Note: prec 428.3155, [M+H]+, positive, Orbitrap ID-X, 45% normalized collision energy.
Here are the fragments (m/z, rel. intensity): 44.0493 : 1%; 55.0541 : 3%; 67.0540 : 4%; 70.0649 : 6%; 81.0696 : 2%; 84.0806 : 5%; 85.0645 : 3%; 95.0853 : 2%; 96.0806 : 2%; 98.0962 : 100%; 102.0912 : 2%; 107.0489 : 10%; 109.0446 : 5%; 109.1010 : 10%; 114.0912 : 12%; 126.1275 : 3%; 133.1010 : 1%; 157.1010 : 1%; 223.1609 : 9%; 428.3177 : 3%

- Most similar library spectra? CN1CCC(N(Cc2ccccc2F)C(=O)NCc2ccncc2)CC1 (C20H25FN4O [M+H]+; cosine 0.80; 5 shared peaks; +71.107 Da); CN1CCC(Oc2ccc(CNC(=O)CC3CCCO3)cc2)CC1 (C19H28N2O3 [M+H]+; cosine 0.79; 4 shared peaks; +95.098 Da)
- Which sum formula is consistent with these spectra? C27H41NO3
- Chemical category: Steroidal alkaloids
- SMILES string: CC1=C2CC3C(CC(=O)C4CC(O)CCC43C)C2CCC12OC1CC(C)CNC1C2C
- Molecule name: Peimisine
